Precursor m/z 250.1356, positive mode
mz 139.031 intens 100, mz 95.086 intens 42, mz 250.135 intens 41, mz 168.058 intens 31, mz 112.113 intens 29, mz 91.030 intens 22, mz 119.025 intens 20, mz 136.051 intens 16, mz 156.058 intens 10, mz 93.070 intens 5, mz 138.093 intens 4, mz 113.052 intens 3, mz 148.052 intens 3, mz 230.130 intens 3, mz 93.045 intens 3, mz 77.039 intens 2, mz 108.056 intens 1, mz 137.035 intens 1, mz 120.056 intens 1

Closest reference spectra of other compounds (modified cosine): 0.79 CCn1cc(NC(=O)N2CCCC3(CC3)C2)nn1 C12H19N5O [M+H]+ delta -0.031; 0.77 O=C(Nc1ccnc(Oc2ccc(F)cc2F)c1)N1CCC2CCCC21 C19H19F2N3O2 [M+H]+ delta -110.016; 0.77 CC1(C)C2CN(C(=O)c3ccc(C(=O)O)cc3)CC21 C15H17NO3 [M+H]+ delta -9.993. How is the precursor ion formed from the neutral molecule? [M+H]+. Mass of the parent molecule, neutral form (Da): 249.1277. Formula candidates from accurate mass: C13H16FN3O (+2.3 ppm), C11H21FNO2P (-4.3 ppm), C12H21ClFNO (-5.0 ppm), C8H16F5N3 (+7.6 ppm), C6H13F2N9 (+8.5 ppm); 10 CHNOPSFCl formulas within 10 ppm. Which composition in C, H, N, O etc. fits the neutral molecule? C13H16FN3O. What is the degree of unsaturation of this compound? 7. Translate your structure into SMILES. O=C(Nc1cccnc1F)N1CC2CCCCC21. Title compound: rac-(1R,6R)-N-(2-fluoropyridin-3-yl)-7-azabicyclo[4.2.0]octane-7-carboxamide. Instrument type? Bruker timsTOF Pro 2. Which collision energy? 20/40/60 eV combined. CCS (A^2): 156.0.
